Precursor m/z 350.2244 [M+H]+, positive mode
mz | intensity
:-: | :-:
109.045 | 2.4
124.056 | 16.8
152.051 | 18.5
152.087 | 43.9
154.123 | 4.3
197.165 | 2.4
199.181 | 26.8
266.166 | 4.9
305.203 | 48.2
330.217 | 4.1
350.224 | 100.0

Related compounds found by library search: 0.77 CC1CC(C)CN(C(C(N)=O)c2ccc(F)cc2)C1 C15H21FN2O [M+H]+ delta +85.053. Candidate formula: C19H28FN3O2. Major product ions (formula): 330.217 C19H28N3O2+; 305.203 C18H26FN2O+; 266.166 C14H21FN3O+; 199.181 C11H23N2O+; 154.123 C9H16NO+; 152.087 C9H11FN+; 152.051 C8H7FNO+; 124.056 C7H7FN+. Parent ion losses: FH (hydrogen fluoride) to 330.217; CH3NO (formamide (or NH3 + CO)) to 305.203. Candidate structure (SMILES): CCCCC(=O)N1CCC(CN(C)C(C(N)=O)c2ccc(F)cc2)C1. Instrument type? Bruker timsTOF Pro 2. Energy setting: 20 eV. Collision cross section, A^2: 182.7.
